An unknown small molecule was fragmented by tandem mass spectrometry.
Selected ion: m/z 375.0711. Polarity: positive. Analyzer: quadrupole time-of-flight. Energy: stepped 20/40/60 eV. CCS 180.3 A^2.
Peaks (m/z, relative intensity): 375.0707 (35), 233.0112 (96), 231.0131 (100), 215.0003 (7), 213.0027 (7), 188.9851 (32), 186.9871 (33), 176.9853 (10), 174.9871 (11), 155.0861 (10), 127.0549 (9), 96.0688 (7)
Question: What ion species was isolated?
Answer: [M+H]+
Question: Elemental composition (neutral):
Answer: C18H19BrN2O2
Question: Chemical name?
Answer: 1-(4-bromo-3,5-dimethyl-1H-pyrazol-1-yl)-3-(naphthalen-2-yloxy)propan-2-ol
Question: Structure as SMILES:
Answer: Cc1nn(CC(O)COc2ccc3ccccc3c2)c(C)c1Br
